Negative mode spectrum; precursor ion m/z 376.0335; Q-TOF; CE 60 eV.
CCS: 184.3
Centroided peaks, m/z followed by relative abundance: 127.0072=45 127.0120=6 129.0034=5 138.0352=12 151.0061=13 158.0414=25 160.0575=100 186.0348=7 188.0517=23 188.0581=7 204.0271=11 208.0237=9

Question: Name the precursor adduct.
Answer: [M-H]-
Question: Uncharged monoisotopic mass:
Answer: 377.0401
Question: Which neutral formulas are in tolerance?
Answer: C17H13ClFN3O2S (+1.8 ppm), C19H12N3O2PS (+5.3 ppm), C8H16ClF4N3O5S (-7.3 ppm); 164 CHNOPSFCl formulas within 10 ppm
Question: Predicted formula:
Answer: C17H13ClFN3O2S
Question: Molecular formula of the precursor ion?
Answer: C17H12ClFN3O2S-
Question: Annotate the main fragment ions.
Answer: 208.0237 C10H7FNOS-; 151.0061 C7H4ClN2-; 127.0072 C5H4ClN2-
Question: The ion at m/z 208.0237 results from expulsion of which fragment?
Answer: C7H5ClN2O
Question: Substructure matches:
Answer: amide; benzene ring; pyridine; thiazole; aryl fluoride; aryl chloride
Question: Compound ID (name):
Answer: N-(5-chloropyridin-2-yl)-2-[4-(4-fluorophenyl)-5-methyl-2-oxo-2,3-dihydro-1,3-thiazol-3-yl]acetamide
Question: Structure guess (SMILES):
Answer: Cc1sc(=O)n(CC(=O)Nc2ccc(Cl)cn2)c1-c1ccc(F)cc1
